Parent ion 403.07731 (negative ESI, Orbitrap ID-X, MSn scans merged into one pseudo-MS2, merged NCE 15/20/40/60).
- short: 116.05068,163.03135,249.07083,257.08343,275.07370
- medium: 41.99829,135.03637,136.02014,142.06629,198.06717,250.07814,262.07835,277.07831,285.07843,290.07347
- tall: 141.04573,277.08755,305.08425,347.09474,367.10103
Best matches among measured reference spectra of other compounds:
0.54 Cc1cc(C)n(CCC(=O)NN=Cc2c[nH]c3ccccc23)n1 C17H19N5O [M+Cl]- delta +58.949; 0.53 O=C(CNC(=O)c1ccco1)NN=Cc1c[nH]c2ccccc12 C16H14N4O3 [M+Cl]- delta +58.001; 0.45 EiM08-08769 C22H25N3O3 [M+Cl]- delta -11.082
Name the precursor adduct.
[M+Cl]-
Composition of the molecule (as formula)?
C19H14F2N4O2
Signature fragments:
41.99829 = cyanate
Elucidated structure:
Cc1nnc(-c2cc3ccccc3n2CC(=O)Nc2ccc(F)cc2F)o1
